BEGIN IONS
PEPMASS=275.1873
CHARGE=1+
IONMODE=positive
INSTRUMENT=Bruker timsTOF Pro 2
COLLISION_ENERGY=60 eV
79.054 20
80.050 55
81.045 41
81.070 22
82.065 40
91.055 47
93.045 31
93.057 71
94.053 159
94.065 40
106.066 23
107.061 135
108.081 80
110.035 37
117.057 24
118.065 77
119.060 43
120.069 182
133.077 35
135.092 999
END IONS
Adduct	[M+H]+
Formula	C15H22N4O
Smiles	C=CCN(CC=C)C(=O)NCc1cn2c(n1)CCCC2
